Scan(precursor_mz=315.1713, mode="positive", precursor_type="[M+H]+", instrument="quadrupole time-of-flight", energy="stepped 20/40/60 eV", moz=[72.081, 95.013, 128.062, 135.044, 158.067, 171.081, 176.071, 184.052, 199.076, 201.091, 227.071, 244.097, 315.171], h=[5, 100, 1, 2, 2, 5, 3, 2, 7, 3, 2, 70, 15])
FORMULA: C18H22N2O3
GROUPS: amide; methoxy; tertiary amine; benzene ring; pyrrolidine; furan
SMILES: COc1cccc(C(CNC(=O)c2ccco2)N2CCCC2)c1
